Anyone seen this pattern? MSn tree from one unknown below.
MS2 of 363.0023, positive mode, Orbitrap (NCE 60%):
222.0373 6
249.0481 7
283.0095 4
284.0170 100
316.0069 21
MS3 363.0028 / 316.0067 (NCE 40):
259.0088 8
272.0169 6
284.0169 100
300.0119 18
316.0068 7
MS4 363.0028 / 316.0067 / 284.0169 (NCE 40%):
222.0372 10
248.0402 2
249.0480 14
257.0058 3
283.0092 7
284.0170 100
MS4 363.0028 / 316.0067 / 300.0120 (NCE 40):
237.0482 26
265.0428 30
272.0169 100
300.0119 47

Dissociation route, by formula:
C16H12ClN2O2S2+, minus CH3S gives C15H9ClN2O2S+, minus O2 gives C15H9ClN2S+
C16H12ClN2O2S2+, minus CH3S gives C15H9ClN2O2S+, minus O gives C15H9ClN2OS+
adduct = [M+H]+
formula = C16H11ClN2O2S2
smiles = CS(=O)(=O)c1ccc2c(c1)sc1nc(-c3ccc(Cl)cc3)cn12
